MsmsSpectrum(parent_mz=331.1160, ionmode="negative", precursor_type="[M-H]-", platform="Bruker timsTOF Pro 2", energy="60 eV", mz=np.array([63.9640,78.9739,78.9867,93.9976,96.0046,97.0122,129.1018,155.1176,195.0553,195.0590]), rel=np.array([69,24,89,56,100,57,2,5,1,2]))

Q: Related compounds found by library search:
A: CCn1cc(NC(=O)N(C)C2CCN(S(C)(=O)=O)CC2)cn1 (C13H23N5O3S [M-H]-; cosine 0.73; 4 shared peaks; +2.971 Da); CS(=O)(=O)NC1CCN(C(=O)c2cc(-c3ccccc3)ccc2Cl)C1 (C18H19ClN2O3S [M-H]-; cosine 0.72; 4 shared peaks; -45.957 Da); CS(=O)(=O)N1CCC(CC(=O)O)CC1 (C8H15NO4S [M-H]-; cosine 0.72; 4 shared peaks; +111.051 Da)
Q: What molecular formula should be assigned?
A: C14H24N2O3S2
Q: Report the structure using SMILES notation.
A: CCC(C)C(NS(C)(=O)=O)C(=O)NC(C)Cc1cccs1
